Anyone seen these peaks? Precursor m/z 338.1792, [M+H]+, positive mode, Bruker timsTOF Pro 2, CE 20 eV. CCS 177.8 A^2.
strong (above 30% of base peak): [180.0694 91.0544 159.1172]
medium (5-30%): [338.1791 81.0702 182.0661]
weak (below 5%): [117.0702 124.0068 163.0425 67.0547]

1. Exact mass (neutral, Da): 337.1712
2. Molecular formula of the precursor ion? C18H28NO3S+
3. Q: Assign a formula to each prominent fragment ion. 180.0694 C6H14NO3S+, 159.1172 C12H15+, 91.0544 C7H7+
4. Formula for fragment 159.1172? C12H15+
5. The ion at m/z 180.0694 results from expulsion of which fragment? C12H14
6. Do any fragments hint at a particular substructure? 91.0544 = benzyl/tropylium
7. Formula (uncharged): C18H27NO3S
8. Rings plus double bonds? 6
9. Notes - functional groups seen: amide; benzene ring
10. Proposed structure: CC(C)CS(=O)(=O)CC(=O)NC1CCCC1Cc1ccccc1
